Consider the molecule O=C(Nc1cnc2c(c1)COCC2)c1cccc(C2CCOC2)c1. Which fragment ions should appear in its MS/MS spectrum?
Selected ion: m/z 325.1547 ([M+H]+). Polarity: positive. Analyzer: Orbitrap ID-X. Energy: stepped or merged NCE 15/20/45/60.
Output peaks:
91.0538 = 15 <C7H7+>; 119.0488 = 16 <C8H7O+>
122.0596 = 11 <C7H8NO+>; 131.0852 = 8 <C10H11+>
145.0644 = 11 <C10H9O+>; 152.0703 = 10
175.0752 = 36 <C11H11O2+>; 325.1546 = 100 <C19H21N2O3+>
